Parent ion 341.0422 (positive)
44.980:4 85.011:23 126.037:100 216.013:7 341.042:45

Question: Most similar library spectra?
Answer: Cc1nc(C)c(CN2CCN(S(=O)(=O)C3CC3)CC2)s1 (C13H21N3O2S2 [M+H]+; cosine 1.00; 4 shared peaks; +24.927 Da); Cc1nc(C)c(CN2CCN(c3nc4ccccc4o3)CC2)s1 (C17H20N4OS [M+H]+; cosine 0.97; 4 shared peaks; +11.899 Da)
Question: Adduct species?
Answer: [M+H]+
Question: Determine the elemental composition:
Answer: C13H17BrN4S
Question: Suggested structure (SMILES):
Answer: n1cc(Br)cn1CC1CN(Cc2sc(C)nc2C)C1
Question: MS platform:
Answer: Orbitrap ID-X
Question: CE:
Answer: merged NCE 20/30/60
